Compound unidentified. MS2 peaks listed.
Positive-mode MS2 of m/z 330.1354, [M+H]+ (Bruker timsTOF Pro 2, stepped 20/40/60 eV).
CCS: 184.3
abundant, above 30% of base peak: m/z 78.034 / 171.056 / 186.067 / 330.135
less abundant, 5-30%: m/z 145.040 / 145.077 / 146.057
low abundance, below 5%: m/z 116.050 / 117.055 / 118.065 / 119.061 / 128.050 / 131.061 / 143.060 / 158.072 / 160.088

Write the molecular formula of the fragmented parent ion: C19H16N5O+
The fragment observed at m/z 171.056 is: C10H7N2O+
Which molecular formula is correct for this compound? C19H15N5O
What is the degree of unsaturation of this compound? 15
What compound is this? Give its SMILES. Cc1c(C(=O)Nc2cnc3ccccc3c2)cnn1-c1ccccn1
